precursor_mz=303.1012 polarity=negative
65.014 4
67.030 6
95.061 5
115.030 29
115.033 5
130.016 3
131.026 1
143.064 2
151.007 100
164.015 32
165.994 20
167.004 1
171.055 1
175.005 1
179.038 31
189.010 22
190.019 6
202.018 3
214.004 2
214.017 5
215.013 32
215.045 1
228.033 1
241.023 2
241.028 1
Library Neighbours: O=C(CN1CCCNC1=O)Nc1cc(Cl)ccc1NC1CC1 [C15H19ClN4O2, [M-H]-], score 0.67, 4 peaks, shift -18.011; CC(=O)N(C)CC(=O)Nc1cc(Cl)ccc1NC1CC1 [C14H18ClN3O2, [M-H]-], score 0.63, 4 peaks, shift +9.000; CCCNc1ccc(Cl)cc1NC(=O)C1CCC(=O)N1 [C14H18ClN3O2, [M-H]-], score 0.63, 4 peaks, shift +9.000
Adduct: [M-H]-
Formula: C15H17ClN4O
Groups: amide, aniline nitrogen, benzene ring, pyrazole, aryl chloride
Smiles: CCn1cc(C(=O)Nc2cc(Cl)ccc2NC2CC2)cn1
Instrument: Bruker timsTOF Pro 2
Collision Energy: 60 eV
Ccs: 177.9
